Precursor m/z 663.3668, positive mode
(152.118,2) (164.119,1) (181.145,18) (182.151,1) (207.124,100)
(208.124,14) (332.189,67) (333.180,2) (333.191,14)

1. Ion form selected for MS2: [2M+H]+
2. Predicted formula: C17H22FN5O
3. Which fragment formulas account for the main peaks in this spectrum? 207.124 C10H15N4O+, 181.145 C9H17N4+
4. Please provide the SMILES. O=C(NCCc1nnc2n1CCCCC2)NCc1ccc(F)cc1
5. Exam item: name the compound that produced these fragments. 1-[(4-fluorophenyl)methyl]-3-(2-{5H,6H,7H,8H,9H-[1,2,4]triazolo[4,3-a]azepin-3-yl}ethyl)urea
6. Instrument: Bruker timsTOF Pro 2
7. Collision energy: stepped 20/40/60 eV
8. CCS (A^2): 245.4
